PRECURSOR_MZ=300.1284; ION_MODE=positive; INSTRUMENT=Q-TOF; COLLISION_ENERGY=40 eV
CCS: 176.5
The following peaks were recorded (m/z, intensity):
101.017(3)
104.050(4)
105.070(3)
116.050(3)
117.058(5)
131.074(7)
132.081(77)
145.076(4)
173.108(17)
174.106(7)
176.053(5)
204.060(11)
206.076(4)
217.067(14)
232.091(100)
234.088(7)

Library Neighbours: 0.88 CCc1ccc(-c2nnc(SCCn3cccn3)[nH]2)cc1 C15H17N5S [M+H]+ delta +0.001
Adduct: [M+H]+
Candidate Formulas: C10H21NO9 (-1.7 ppm), C15H17N5S (+2.2 ppm), C12H23F2NOS2 (+7.4 ppm), C7H16ClF2N9 (+8.7 ppm), C12H21N5S2 (-9.1 ppm); 29 CHNOPSFCl formulas within 10 ppm
Formula: C15H17N5S
Fragments: 232.091 C12H14N3S+; 217.067 C11H11N3S+; 206.076 C10H12N3S+; 204.060 C10H10N3S+
Smiles: CCc1ccc(-c2nnc(SCCn3ccnc3)[nH]2)cc1
